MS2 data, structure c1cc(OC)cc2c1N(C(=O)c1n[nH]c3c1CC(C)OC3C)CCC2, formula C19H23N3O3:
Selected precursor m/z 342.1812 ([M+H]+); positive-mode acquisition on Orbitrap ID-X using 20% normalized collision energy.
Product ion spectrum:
162.091 3.2%, 164.107 25.6%, 179.082 13.9%, 197.092 100.0%, 342.181 33.0%
